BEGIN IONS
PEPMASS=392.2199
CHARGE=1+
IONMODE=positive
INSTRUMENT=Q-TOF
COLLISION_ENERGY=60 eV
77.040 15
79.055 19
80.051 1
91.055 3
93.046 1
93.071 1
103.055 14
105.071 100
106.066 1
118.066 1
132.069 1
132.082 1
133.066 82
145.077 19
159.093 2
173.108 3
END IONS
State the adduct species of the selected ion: [M+H]+. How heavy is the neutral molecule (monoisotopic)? 391.2121. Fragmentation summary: 145.077 C9H9N2+, 133.066 C9H9O+, 105.071 C8H9+, 103.055 C8H7+, 79.055 C6H7+, 77.040 C6H5+. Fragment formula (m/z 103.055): C8H7+. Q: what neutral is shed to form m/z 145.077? C12H17N5O. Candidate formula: C21H25N7O. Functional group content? amide; aniline nitrogen; benzene ring; pyrrolidine. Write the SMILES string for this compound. Cc1ccc(C(=O)NCC23CCCC2CN(c2ccc4nnnn4n2)C3)c(C)c1.
